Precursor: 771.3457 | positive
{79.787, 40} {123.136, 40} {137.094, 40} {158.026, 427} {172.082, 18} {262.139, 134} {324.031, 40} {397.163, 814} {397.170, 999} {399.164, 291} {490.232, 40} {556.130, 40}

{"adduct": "[2M+Na]+", "formula": "C19H26N4O2S", "smiles": "CCc1nc(CN2CCC(CNC(=O)c3c(C)ccnc3O)CC2)cs1", "instrument": "Bruker timsTOF Pro 2", "collision_energy": "60 eV", "ccs": "252.6"}
